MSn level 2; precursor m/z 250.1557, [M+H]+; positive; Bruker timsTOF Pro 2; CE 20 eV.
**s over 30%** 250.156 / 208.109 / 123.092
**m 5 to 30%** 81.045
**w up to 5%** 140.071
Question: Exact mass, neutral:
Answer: 249.1477
Question: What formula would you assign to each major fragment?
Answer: 208.109 C10H14N3O2+, 123.092 C7H11N2+, 81.045 C4H5N2+
Question: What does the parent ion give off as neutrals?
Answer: C3H6 (propene) to 208.109
Question: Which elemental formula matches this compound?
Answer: C13H19N3O2
Question: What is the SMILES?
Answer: CC(C)n1ccc(CN2C(=O)CC(C)(C)C2=O)n1
